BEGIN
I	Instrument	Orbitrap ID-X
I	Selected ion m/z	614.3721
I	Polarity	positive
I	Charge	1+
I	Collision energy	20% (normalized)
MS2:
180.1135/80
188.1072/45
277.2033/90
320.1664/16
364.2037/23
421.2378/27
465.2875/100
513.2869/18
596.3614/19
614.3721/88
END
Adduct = [M+H]+
Formula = C36H47N5O4
Fragments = 465.2875 C27H37N4O3+, 364.2037 C22H26N3O2+, 277.2033 C15H25N4O+, 188.1072 C12H14NO+, 180.1135 C9H14N3O+
Groups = amide; alcohol; tertiary amine; benzene ring; pyridine; piperazine
Smiles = CC(C)(C)NC(=O)C1CN(Cc2cccnc2)CCN1CC(O)CC(Cc1ccccc1)C(=O)NC1c2ccccc2CC1O
Name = indinavir
